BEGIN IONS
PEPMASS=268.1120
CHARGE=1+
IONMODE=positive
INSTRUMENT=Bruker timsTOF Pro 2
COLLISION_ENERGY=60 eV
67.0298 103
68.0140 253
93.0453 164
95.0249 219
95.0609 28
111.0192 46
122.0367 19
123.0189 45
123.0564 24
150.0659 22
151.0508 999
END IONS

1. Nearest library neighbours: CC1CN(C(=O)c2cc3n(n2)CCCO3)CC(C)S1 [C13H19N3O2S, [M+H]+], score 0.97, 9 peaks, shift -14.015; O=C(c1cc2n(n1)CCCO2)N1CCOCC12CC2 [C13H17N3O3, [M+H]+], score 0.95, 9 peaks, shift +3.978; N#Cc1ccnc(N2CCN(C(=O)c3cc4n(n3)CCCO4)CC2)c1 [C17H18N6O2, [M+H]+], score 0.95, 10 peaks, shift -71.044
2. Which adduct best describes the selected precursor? [M+H]+
3. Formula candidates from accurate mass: C20H13N (-0.3 ppm), C12H14F5N (+0.3 ppm), C10H11F2N7 (+1.2 ppm), C12H17N3O2S (+2.2 ppm), C9H15F2N3O4 (+6.2 ppm); 19 CHNOPSFCl formulas within 10 ppm
4. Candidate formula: C12H17N3O2S
5. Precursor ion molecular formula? C12H18N3O2S+
6. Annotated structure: CC1CSCCN1C(=O)c1cc2n(n1)CCCO2
